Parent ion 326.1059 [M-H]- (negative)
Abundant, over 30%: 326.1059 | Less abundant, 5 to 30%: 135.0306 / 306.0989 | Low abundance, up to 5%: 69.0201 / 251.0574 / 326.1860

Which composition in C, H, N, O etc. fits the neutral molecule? C16H14FN5O2. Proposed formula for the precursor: C16H13FN5O2-. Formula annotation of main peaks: 306.0989 C16H12N5O2-; 251.0574 C13H7N4O2-; 135.0306 C5H3N4O-. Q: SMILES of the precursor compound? O=C(c1[nH]nc2nc[nH]c(=O)c12)N(Cc1ccccc1F)C1CC1. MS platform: Orbitrap ID-X. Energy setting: NCE 20.
